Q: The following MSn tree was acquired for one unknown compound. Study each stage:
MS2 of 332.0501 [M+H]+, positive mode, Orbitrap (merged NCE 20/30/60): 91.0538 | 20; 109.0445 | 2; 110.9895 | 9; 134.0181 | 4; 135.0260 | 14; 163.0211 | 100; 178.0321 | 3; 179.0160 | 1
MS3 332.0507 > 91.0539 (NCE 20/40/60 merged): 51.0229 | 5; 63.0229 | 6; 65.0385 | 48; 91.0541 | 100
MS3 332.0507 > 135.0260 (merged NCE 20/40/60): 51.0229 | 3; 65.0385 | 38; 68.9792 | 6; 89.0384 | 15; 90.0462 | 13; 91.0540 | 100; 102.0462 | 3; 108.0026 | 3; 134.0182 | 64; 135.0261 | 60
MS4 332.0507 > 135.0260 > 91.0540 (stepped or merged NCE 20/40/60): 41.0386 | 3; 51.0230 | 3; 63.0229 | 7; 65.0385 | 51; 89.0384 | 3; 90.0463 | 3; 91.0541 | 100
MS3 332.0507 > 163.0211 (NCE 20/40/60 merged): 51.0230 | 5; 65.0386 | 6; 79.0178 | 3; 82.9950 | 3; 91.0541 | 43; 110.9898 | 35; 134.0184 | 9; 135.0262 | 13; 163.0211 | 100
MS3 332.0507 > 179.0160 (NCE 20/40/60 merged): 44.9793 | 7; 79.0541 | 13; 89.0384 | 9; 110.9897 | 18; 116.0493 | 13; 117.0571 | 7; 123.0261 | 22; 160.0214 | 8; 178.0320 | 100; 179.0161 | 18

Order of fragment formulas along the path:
C17H15ClNO2S+ -(C10H8ClNO2S)-> C7H7+
C17H15ClNO2S+ -(C9H8ClNO2)-> C8H7S+ -(CS)-> C7H7+
C17H15ClNO2S+ -(C8H8ClNO)-> C9H7OS+
formula: C17H14ClNO2S
smiles: O=C(Cc1ccccc1Cl)NCc1ccc(-c2cccs2)o1
